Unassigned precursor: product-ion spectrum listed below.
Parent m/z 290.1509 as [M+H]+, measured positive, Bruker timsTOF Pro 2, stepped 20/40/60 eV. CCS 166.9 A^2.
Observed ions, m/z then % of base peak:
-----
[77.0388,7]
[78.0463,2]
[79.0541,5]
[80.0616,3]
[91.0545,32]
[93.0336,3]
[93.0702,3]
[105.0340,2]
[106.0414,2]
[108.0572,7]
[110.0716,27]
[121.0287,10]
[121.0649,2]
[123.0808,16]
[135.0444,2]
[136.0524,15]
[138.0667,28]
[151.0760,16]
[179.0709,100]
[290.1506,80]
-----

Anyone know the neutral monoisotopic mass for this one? 289.1426. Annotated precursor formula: C15H20N3O3+. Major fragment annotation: 179.0709 C10H11O3+; 138.0667 C6H8N3O+; 123.0808 C8H11O+; 110.0716 C5H8N3+; 91.0545 C7H7+. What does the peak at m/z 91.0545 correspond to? C7H7+. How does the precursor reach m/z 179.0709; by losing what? C5H9N3. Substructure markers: 105.0340 = benzoyl, 77.0388 = phenyl. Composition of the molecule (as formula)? C15H19N3O3. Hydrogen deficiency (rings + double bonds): 8. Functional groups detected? amide; methoxy; benzene ring; pyrazole. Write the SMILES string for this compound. C(=O)(c1cc(OC)c(C)c(OC)c1)N(C)c1cnn(C)c1.
